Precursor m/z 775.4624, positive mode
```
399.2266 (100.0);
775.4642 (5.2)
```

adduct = [2M+Na]+
formula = C21H32N2O4
rdbe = 7
instrument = Bruker timsTOF Pro 2
collision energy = stepped 20/40/60 eV
ccs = 272.5
